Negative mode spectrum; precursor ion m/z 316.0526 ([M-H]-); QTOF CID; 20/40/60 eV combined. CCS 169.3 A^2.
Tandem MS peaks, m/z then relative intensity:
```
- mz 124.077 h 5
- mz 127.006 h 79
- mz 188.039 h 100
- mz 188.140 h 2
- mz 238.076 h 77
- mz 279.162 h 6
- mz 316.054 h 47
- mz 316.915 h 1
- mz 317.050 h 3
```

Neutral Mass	317.0601
Candidate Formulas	C12H16ClN3O3S (-0.7 ppm), C11H8FN9S (-2.7 ppm), C14H17Cl2NO3 (+4.2 ppm); 69 CHNOPSFCl formulas within 10 ppm
Formula	C12H16ClN3O3S
Fragments	238.076 C11H13ClN3O-, 188.039 C7H10NO3S-, 127.006 C5H4ClN2-
Smiles	CS(=O)(=O)N1CCCCC1C(=O)Nc1ccc(Cl)cn1
